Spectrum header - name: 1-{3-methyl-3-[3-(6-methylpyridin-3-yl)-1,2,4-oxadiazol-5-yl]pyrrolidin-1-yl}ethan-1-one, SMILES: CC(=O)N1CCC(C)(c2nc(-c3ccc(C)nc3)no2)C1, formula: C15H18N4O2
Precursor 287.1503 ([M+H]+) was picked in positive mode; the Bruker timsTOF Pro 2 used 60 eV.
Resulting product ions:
tall, above 30% of base peak: 135.0559 119.0612 | medium, 5-30%: 202.0981 134.0719 118.0533 105.0458 103.0298 93.0581 92.0500 91.0299 84.0816 | short, below 5%: 134.0482 82.0658 80.0506
Ion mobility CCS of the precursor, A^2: 170.7
